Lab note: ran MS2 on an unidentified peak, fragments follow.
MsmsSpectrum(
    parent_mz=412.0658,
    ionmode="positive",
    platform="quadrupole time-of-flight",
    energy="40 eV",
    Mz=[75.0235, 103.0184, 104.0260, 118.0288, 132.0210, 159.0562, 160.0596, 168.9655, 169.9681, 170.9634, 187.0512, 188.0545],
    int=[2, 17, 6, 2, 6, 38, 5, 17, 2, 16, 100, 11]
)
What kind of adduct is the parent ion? [M+H]+. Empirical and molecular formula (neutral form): C20H18BrN3O2. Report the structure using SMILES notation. Cc1noc(-c2ccc(C(=O)N(Cc3cccc(Br)c3)C3CC3)cc2)n1. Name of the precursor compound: N-[(3-bromophenyl)methyl]-N-cyclopropyl-4-(3-methyl-1,2,4-oxadiazol-5-yl)benzamide.
